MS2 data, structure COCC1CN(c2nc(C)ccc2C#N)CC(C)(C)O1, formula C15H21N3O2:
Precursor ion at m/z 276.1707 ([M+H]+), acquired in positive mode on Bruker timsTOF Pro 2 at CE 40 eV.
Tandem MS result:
# ProductMz  Abundance
146.0717  100
172.0874  42
117.0449  33
119.0606  22
200.1186  21
173.0981  16
184.0889  12
92.0497  10
